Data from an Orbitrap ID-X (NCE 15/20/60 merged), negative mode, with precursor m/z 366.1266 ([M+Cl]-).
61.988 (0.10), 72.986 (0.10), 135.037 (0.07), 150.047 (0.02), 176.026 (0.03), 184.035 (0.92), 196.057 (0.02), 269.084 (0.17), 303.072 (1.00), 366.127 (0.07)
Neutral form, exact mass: 331.1584. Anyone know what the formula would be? C19H22FNO3. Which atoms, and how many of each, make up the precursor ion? C19H22ClFNO3-. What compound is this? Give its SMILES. CC(O)(CCc1ccccc1)CNC(=O)COc1ccc(F)cc1.
